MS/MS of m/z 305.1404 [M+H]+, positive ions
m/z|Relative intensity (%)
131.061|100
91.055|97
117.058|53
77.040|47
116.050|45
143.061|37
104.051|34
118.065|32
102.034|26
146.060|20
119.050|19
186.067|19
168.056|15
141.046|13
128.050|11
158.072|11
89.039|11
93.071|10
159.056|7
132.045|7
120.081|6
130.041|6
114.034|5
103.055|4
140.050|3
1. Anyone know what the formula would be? C18H16N4O
2. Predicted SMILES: O=C(Nc1cnn(-c2ccccc2)c1)N1Cc2ccccc2C1
3. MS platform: Bruker timsTOF Pro 2
4. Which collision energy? 60 eV
5. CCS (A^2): 179.0
